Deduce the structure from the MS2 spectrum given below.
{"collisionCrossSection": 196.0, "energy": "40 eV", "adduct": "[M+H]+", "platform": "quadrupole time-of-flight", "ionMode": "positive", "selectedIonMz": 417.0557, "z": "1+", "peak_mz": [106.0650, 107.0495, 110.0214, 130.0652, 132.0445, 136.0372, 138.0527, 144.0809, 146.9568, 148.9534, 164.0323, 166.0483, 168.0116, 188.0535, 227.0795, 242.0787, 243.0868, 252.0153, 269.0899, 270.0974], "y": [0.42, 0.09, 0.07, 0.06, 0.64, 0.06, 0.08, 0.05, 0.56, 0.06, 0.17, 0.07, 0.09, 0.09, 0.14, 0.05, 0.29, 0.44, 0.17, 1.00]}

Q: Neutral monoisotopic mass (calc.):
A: 416.0476
Q: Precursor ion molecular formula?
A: C17H16F3N2O3S2+
Q: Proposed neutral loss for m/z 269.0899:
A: C4H4O2S2
Q: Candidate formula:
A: C17H15F3N2O3S2
Q: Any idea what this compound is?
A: N-(prop-2-yn-1-yl)-2-[4-(thiophene-2-sulfonamido)phenyl]-N-(2,2,2-trifluoroethyl)acetamide
Q: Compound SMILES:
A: C#CCN(CC(F)(F)F)C(=O)Cc1ccc(NS(=O)(=O)c2cccs2)cc1
